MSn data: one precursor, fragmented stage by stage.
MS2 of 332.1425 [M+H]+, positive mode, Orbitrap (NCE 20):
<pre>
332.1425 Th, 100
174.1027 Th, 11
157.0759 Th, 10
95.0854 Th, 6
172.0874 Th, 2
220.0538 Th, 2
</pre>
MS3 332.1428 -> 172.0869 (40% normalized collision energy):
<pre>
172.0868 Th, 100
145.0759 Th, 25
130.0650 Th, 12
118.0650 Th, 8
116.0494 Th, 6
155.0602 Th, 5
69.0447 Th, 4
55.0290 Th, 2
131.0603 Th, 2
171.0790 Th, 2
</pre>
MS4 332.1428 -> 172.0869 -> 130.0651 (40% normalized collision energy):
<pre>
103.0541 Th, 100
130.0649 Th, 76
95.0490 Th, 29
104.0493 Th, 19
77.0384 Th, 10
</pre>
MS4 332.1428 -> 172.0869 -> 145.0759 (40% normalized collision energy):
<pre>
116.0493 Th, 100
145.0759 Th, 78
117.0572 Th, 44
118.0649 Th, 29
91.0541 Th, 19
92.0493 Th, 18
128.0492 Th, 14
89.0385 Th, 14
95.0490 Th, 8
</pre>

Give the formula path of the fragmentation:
C17H22N3O2S+ -(C7H12O2S)-> C10H10N3+ -(CH2N2)-> C9H8N+
C17H22N3O2S+ -(C7H12O2S)-> C10H10N3+ -(CHN)-> C9H9N2+
Determine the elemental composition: C17H21N3O2S
Enter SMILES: O=S(=O)(CC1CC2(CC2)C1)NCc1ccccc1-n1ccnc1
